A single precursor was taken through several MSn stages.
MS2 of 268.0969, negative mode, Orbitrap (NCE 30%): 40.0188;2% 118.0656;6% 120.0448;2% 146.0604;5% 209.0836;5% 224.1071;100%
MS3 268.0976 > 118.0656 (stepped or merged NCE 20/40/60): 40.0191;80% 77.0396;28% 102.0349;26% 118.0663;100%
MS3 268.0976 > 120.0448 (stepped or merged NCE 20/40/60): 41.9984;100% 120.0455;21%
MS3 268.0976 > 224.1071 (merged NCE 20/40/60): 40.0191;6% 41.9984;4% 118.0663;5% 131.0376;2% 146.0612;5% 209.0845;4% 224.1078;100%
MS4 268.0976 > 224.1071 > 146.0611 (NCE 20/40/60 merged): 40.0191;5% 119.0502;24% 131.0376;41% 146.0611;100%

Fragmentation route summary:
C16H14NO3- -(C8H6O3)-> C8H8N-
C16H14NO3- -(C9H8O2)-> C7H6NO-
C16H14NO3- -(CO2)-> C15H14NO- -(C6H6)-> C9H8NO-
Question: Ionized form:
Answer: [M-H]-
Question: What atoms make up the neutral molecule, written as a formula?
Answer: C16H15NO3
Question: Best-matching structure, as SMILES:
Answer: CC(NC(=O)c1ccccc1C(=O)O)c1ccccc1
